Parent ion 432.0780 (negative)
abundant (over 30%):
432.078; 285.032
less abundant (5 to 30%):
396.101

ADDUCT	[M+Cl]-
FORMULA	C18H18F3N3O2S
FRAGMENTS	396.101 C18H17F3N3O2S-
NAME	N2-CYCLOPENTYL-N4-{[3-(TRIFLUOROMETHYL)PHENYL]METHYL}-1,3-THIAZOLE-2,4-DICARBOXAMIDE
SMILES	O=C(NCc1cccc(C(F)(F)F)c1)c1csc(C(=O)NC2CCCC2)n1
INSTRUMENT	Orbitrap ID-X
COLLISION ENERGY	NCE 20
